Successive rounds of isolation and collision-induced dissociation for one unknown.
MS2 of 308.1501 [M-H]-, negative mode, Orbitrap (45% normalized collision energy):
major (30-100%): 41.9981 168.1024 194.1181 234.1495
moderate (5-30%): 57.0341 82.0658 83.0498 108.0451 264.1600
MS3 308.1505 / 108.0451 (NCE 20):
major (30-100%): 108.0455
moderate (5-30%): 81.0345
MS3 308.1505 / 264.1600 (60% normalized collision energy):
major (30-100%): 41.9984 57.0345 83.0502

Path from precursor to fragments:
C16H22NO5-, minus C10H16O4 gives C6H6NO-
C16H22NO5-, minus CO2 gives C15H22NO3-
Which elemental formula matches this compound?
C16H23NO5
Structure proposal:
O=C(O)C12COCC1CN(C(=O)C1(C3CC3)CCOCC1)C2
